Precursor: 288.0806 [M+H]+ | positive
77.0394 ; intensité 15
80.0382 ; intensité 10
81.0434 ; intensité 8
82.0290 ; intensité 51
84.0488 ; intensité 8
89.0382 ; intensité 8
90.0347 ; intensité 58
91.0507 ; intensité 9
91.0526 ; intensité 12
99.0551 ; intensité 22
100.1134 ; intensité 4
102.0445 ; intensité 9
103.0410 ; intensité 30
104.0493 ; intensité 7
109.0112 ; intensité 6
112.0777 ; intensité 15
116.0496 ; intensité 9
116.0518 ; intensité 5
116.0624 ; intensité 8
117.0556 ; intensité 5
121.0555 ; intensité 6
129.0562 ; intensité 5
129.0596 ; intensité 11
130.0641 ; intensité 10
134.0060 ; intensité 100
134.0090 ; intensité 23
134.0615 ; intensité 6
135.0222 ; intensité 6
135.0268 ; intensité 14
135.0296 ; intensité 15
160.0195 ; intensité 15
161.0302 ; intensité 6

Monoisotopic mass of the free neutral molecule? 287.0728
Determine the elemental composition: C14H13N3O2S
Identify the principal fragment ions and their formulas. 134.0060 C7H4NS+; 103.0410 C7H5N+; 82.0290 C4H4NO+
Please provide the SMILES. Cc1cc(NC(=O)C(C)Sc2ccc(C#N)cc2)on1
Instrument: Bruker timsTOF Pro 2
Energy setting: 60 eV
Collision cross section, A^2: 168.7
